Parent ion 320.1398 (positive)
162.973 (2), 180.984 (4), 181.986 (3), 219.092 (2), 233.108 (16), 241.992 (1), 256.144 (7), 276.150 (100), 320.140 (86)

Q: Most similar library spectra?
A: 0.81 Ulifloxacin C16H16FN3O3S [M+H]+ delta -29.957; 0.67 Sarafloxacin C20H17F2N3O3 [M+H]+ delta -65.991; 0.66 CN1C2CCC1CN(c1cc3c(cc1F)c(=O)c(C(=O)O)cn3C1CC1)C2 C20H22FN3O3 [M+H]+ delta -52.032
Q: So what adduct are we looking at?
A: [M+H]+
Q: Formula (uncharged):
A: C16H18FN3O3
Q: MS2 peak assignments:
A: 276.150 C15H19FN3O+; 256.144 C15H18N3O+; 233.108 C13H14FN2O+
Q: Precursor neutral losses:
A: CO2 (carbon dioxide) to 276.150
Q: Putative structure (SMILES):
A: c1(N2CCNCC2)cc2c(cc1F)c(=O)c(C(=O)O)cn2CC
Q: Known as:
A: norfloxacin
Q: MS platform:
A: Orbitrap ID-X
Q: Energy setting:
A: NCE 20%
